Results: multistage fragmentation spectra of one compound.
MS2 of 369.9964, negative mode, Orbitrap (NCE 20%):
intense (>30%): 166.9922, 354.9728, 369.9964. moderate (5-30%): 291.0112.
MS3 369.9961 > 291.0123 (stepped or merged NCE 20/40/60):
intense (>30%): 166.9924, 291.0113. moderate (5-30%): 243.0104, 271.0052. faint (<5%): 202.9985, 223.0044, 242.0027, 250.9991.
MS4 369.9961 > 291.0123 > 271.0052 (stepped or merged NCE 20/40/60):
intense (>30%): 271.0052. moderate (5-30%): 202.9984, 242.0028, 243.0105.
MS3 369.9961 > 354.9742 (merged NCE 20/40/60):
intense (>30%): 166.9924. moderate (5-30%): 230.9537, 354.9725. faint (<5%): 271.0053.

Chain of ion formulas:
C13H6F6NO3S- -(CH3)-> C12H3F6NO3S-
{"adduct": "[M-H]-", "formula": "C13H7F6NO3S", "smiles": "COc1ccc(NS(=O)(=O)c2c(F)c(F)c(F)c(F)c2F)cc1F", "name": "Batabulin"}
